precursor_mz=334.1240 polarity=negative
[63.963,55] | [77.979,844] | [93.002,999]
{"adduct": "[M-H]-", "formula": "C16H21N3O3S", "precursor_ion": "C16H20N3O3S-", "smiles": "CC(C)(C)c1cc(NC(=O)CS(C)(=O)=O)n(-c2ccccc2)n1", "instrument": "Bruker timsTOF Pro 2", "collision_energy": "60 eV", "ccs": "186.1"}
